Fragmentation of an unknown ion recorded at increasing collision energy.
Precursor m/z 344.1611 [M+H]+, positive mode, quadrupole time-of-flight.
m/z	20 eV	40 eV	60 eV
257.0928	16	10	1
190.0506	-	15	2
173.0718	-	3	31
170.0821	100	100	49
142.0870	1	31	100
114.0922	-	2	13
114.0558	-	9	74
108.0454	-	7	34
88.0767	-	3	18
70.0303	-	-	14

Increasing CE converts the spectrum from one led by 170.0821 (C8H12NO3+) to one led by 142.0870 (C7H12NO2+).
Q: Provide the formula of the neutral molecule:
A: C18H21N3O4
Q: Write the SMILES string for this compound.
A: O=C(CCC(=O)N1CCOCC1)Nc1ccc2oc(C3CC3)nc2c1
Q: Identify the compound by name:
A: N-(2-cyclopropyl-1,3-benzoxazol-5-yl)-4-(morpholin-4-yl)-4-oxobutanamide
